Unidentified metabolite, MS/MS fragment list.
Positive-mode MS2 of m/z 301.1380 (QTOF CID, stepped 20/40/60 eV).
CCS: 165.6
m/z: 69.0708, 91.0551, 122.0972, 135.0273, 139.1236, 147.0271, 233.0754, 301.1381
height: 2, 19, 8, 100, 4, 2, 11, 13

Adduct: [M+H]+
Neutral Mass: 300.1296
Formula: C17H20N2OS
Name: N-(2-cyanoethyl)-N-(1-cyclopropylethyl)-2,3-dihydro-1-benzothiophene-3-carboxamide
Smiles: CC(C1CC1)N(CCC#N)C(=O)C1CSc2ccccc21
